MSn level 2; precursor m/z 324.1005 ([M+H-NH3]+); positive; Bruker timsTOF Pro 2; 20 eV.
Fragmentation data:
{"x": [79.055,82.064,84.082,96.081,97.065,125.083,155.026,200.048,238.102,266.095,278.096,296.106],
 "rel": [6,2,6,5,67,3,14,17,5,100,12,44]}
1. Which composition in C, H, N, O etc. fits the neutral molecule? C16H21ClN2O4
2. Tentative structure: Cc1cc(Cl)ccc1OCC(=O)NCC1(C(N)=O)CCOCC1
